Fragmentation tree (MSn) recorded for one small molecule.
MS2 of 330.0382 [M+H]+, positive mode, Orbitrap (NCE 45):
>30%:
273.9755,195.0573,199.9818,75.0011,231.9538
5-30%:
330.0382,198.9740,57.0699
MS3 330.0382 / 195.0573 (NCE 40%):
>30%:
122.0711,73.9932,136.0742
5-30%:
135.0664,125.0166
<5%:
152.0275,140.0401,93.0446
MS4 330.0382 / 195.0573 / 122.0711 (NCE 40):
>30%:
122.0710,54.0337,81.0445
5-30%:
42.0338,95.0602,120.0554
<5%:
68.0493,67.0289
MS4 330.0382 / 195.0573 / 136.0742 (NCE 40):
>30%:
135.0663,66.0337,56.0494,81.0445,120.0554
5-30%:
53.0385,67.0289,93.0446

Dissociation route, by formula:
C11H17BrN5S+, minus C4H8Br gives C7H9N5S+, minus CHNS gives C6H8N4+
Q: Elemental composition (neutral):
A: C11H16BrN5S
Q: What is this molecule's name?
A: N-[5-(4-bromo-1,5-dimethyl-1H-pyrazol-3-yl)-1,3,4-thiadiazol-2-yl]-N-isobutylamine
Q: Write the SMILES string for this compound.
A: Cc1c(Br)c(-c2nnc(NCC(C)C)s2)nn1C
